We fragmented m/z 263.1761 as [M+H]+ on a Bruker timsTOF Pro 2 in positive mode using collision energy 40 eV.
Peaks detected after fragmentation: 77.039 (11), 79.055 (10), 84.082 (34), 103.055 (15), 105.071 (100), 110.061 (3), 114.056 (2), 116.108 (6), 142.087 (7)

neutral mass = 262.1681
precursor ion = C15H23N2O2+
fragments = 142.087 C7H12NO2+; 116.108 C6H14NO+; 105.071 C8H9+; 103.055 C8H7+; 84.082 C5H10N+; 79.055 C6H7+; 77.039 C6H5+
diagnostic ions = 84.082 = tetrahydropyridinium (piperidine type); 77.039 = phenyl
formula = C15H22N2O2
rdbe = 6
groups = methoxy; urea; benzene ring; piperidine
name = 4-methoxy-N-(1-phenylethyl)piperidine-1-carboxamide
smiles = COC1CCN(C(=O)NC(C)c2ccccc2)CC1
